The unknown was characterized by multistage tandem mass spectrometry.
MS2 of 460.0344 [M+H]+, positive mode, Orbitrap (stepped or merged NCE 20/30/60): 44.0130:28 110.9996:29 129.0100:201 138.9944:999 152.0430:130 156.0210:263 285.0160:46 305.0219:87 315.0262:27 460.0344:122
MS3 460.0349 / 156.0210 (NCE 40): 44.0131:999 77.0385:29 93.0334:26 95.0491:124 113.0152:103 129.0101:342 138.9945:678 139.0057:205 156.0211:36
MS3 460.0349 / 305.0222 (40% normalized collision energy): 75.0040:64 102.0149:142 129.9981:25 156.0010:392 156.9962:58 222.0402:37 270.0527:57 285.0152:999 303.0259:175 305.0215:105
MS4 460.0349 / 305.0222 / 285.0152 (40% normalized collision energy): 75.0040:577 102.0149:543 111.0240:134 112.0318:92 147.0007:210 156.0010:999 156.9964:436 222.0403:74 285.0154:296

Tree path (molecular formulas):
C18H12Cl2F4N5O+, minus C11H5ClF4N4 gives C7H7ClNO+
formula	C18H11Cl2F4N5O
smiles	FC(F)(F)c1cc(N=C(NC(=O)c2cccc(Cl)c2)Nc2cc(F)cc(Cl)c2)n[nH]1
name	Parimifasor
